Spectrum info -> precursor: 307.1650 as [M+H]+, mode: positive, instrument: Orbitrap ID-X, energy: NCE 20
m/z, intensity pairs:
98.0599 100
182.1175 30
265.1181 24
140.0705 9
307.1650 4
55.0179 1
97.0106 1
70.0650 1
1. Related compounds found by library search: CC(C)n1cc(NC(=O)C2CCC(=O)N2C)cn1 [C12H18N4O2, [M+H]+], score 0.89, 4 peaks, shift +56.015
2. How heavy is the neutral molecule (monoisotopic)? 306.1580
3. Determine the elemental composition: C16H22N2O4
4. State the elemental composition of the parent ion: C16H23N2O4+
5. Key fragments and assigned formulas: 265.1181 C13H17N2O4+; 182.1175 C10H16NO2+; 98.0599 C5H8NO+
6. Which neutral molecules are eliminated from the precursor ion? C3H6 (propene) to 265.1181
7. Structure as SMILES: COc1cc(NC(=O)C2CCCC(=O)N2)ccc1OC(C)C
